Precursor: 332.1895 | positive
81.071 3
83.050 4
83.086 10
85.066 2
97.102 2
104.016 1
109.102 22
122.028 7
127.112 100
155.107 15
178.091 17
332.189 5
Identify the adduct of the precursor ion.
[M+H]+
Which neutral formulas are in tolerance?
C16H27ClFN3O (-1.3 ppm), C16H29NO4S (+1.5 ppm), C12H22F5N5 (+8.1 ppm), C16H26FNO5 (+8.2 ppm); 23 CHNOPSFCl formulas within 10 ppm
Give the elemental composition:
C16H29NO4S
Major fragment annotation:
178.091 C7H16NO2S+, 155.107 C9H15O2+, 127.112 C8H15O+, 109.102 C8H13+, 83.086 C6H11+
Elucidated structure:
C1(C)(C)CCN(C(=O)C(C)(C)C2CCOCC2)CCS1(=O)=O
Instrument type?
Bruker timsTOF Pro 2
Which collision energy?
stepped 20/40/60 eV
Collision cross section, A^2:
172.9
